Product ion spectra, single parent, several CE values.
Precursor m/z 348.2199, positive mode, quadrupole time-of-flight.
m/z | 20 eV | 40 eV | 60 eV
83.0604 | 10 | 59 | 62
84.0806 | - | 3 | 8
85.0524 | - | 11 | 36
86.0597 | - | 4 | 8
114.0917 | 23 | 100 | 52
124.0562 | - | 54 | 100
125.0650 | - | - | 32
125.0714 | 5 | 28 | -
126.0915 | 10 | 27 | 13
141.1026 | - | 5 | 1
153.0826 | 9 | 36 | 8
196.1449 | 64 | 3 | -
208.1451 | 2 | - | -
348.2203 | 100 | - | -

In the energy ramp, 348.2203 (C18H27FN5O+) starts as the base peak and 124.0562 (C7H7FN+) ends as it.
- Ionized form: [M+H]+
- Which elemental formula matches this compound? C18H26FN5O
- Inferred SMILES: CCN1CCOC(CNC(C)c2cncc(F)c2)C1c1cncn1C
